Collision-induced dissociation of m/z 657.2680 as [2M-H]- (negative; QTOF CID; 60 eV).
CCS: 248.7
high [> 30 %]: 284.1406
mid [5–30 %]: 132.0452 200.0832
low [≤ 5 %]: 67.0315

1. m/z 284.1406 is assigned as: C16H18N3O2-
2. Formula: C17H19N3O4
3. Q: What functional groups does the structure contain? carboxylic acid, amide, benzene ring, pyrazole
4. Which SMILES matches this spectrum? O=C(O)Cc1cccc(NC(=O)c2ccn(C3CCOCC3)n2)c1
